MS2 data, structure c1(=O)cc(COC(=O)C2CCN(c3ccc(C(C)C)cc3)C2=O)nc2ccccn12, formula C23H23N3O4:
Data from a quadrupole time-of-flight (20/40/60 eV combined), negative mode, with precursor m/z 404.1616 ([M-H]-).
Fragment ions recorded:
93.0454 (5)
131.0614 (26)
147.0563 (10)
157.0410 (8)
175.0514 (100)
202.1244 (4)
360.1717 (42)
404.1613 (65)
CCS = 212.3
